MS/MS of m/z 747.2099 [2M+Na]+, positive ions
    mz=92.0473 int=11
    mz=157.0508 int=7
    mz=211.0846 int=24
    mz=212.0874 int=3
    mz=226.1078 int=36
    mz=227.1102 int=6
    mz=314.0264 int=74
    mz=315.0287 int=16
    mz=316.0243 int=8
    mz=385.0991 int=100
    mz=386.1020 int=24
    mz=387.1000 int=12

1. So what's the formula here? C18H19FN2O3S
2. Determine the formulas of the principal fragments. 385.0991 C18H19FN2NaO3S+, 211.0846 C11H12N2NaO+, 92.0473 C4H7NNa+
3. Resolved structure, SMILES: Cc1cccc(NS(=O)(=O)c2ccccc2F)c1C(=O)N1CCCC1
4. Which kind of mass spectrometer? Bruker timsTOF Pro 2
5. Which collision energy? 60 eV
6. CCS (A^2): 259.7
